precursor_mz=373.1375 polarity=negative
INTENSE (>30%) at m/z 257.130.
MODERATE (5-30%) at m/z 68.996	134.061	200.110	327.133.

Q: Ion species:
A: [M+HCOO]-
Q: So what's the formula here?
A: C16H19F3N2O2
Q: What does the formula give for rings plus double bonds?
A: 7
Q: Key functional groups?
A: amide, benzene ring, trifluoromethyl
Q: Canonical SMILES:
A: O=C(NC1(C(F)(F)F)CCCCC1)c1cccc(C(=O)NC)c1
Q: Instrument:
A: Bruker timsTOF Pro 2
Q: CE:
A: 40 eV
Q: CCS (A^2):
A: 179.9
